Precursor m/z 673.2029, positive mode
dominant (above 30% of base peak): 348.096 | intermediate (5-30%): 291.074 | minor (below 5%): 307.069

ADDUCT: [2M+Na]+
FORMULA: C17H15N3O4
FRAGMENTS: 348.096 C17H15N3NaO4+
SMILES: Cc1nonc1COC(=O)c1nc(-c2ccccc2)oc1C1CC1
NAME: (4-methyl-1,2,5-oxadiazol-3-yl)methyl 5-cyclopropyl-2-phenyl-1,3-oxazole-4-carboxylate
INSTRUMENT: Bruker timsTOF Pro 2
COLLISION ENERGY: 40 eV
CCS: 246.0
